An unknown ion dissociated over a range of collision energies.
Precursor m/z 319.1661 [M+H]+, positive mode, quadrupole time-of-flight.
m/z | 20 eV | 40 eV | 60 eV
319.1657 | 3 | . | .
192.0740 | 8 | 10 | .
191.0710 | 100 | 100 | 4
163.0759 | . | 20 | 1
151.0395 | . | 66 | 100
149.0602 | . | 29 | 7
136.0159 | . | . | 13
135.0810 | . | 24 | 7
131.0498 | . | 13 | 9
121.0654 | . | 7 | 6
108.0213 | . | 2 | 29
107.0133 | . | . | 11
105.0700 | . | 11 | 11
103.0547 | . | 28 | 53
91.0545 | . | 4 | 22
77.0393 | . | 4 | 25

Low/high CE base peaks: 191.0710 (C11H11O3+) / 151.0395 (C8H7O3+).
What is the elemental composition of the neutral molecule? C17H22N2O4. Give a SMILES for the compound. COc1cc(OC2CC2)ccc1C(=O)NC1CCC(=O)NC1C.
